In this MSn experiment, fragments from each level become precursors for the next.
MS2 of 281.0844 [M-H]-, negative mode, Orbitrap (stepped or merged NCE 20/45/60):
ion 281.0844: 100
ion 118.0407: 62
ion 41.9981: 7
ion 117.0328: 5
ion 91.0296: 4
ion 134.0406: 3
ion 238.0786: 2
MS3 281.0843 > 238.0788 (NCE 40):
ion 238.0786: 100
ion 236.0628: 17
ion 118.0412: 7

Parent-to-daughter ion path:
C15H10FN4O- -(CHNO)-> C14H9FN3-
FORMULA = C15H11FN4O
SMILES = O=C(c1ccnc2nc[nH]c12)N1CCc2ccc(F)cc21
